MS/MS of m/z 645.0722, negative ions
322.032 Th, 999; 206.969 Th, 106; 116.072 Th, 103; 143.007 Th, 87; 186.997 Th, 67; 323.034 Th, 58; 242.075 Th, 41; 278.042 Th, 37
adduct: [2M-H]-
formula: C12H15ClFNO4S
fragments: 143.007 C7H5ClF-; 116.072 C5H10NO2-
smiles: c1(F)ccc(CS(=O)(=O)N(CCC)CC(=O)O)cc1Cl
instrument: Bruker timsTOF Pro 2
collision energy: stepped 20/40/60 eV
ccs: 238.9
